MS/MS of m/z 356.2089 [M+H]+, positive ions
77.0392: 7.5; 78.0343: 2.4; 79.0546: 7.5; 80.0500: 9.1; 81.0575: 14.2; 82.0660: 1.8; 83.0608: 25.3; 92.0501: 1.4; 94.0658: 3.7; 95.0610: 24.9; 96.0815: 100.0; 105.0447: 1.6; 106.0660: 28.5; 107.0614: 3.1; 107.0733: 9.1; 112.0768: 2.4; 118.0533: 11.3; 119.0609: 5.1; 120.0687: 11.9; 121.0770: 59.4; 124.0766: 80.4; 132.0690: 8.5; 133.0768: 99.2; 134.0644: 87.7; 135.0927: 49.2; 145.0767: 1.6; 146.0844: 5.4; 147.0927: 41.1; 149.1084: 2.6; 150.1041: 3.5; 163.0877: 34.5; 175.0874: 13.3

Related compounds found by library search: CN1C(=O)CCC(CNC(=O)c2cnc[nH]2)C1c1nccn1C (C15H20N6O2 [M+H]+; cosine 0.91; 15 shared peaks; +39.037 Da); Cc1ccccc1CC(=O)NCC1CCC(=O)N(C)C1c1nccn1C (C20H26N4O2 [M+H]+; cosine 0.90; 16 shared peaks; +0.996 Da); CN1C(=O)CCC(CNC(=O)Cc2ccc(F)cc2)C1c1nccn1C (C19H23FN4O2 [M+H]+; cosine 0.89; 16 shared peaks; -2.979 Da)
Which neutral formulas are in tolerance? C19H25N5O2 (+2.2 ppm), C13H27F2N5O4 (-4.2 ppm), C15H31ClFN3O3 (-6.1 ppm), C14H23F2N9 (-8.0 ppm), C12H30N5O5P (+8.9 ppm); 33 CHNOPSFCl formulas within 10 ppm
Formula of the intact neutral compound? C19H25N5O2
Detected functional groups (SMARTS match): amide; lactam; pyridine; imidazole
Which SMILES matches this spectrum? Cc1ccc(CC(=O)NCC2CCC(=O)N(C)C2c2nccn2C)cn1
Instrument: Bruker timsTOF Pro 2
CE: 60 eV
CCS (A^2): 183.6
